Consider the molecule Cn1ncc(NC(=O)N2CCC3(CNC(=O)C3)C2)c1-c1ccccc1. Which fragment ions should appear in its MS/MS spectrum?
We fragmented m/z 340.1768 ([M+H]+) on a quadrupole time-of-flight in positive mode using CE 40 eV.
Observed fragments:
strong (>30%): 200.083 [C11H10N3O+]
medium (5-30%): 141.103 [C7H13N2O+] 113.071 [C5H9N2O+]
weak (<5%): 182.072 [C11H8N3+] 112.076 [C6H10NO+] 185.059 124.076 [C7H10NO+] 157.074
CCS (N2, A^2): 186.8
